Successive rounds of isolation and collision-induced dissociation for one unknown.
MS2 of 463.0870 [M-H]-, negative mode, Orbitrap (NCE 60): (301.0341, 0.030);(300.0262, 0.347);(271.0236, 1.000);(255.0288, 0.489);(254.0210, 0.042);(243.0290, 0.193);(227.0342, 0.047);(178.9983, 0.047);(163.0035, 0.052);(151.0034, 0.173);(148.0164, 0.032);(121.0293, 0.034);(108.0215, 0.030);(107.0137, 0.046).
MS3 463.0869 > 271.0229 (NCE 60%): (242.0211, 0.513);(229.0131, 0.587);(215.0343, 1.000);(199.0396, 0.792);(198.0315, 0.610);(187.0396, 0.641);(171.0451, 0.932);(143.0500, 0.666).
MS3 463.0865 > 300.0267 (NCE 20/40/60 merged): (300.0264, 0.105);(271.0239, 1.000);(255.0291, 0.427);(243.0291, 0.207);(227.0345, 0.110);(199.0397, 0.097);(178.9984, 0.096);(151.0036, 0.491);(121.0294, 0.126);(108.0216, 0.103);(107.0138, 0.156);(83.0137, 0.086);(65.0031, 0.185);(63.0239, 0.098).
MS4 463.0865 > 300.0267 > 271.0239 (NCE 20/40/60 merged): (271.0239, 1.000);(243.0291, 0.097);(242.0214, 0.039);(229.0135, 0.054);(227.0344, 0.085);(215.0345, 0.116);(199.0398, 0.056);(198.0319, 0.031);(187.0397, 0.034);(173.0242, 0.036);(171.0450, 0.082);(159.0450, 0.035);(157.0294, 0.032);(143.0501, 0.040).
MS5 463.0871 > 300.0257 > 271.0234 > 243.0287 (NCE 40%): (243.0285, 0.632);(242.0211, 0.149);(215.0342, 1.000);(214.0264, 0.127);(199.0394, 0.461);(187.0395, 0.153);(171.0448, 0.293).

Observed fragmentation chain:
C21H19O12- -(C7H12O6)-> C14H7O6-
C21H19O12- -(C6H11O5)-> C15H8O7- -(CHO)-> C14H7O6- -(CO)-> C13H7O5-
FORMULA	C21H20O12
CLASS	Flavonoids / Flavonoid glycosides
NP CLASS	Shikimates and Phenylpropanoids / Flavonoids / Flavonols
SMILES	O=c1c(OC2OC(CO)C(O)C(O)C2O)c(-c2ccc(O)c(O)c2)oc2cc(O)cc(O)c12
REPORTED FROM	Hypericum perforatum, Malus pumila, among others
